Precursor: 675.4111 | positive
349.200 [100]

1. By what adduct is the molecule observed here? [2M+Na]+
2. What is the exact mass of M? 326.2107
3. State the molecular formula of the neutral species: C19H26N4O
4. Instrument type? Bruker timsTOF Pro 2
5. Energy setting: 60 eV
6. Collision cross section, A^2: 278.5
